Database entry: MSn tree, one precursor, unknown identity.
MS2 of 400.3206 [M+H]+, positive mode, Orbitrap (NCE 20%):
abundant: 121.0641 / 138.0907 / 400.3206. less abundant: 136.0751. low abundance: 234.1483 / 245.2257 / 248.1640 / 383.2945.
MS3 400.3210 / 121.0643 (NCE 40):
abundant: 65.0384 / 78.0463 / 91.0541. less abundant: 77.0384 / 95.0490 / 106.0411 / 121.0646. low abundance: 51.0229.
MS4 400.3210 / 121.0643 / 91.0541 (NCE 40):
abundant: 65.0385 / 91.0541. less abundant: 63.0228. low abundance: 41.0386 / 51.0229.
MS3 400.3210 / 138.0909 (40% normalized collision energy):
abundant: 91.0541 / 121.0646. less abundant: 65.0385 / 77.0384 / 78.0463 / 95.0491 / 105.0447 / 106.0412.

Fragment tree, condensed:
C26H42NO2+, minus C18H33NO gives C8H9O+, minus CH2O gives C7H7+
C26H42NO2+, minus C18H30O gives C8H12NO+
What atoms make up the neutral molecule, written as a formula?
C26H41NO2
Which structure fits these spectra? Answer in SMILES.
CCCCCC=CCC=CCCCCCCCC(=O)NCc1cccc(OC)c1
Name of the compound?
(9Z,12Z)-N-(3-Methoxybenzyl)Octadeca-9,12-Dienamide
Where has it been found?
Lepidium meyenii
